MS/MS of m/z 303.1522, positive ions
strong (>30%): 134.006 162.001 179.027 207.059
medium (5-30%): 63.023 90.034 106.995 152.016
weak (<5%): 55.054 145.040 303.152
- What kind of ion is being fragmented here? [M+H]+
- Monoisotopic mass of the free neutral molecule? 302.1453
- What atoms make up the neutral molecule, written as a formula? C17H22N2OS
- What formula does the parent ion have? C17H23N2OS+
- Fragment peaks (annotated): 207.059 C10H11N2OS+, 179.027 C8H7N2OS+, 162.001 C8H4NOS+, 145.040 C8H5N2O+
- Functional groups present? thioether, benzene ring, pyrimidine
- Which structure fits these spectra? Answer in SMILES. CCSc1nc2ccccc2c(=O)n1C1CCC(C)CC1
- Which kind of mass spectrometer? Orbitrap ID-X, MSn scans merged into one pseudo-MS2
- Energy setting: merged NCE 20/30/40/60
